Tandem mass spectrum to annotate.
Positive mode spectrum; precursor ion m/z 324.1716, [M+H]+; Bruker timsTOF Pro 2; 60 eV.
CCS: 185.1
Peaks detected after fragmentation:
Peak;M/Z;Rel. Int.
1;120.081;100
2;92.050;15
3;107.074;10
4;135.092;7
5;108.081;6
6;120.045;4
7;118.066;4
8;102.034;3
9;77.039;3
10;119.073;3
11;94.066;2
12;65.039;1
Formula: C19H21N3O2
Smiles: CC(C)(Oc1ccc(C#N)cc1)C(=O)NCCc1cccc(C)n1
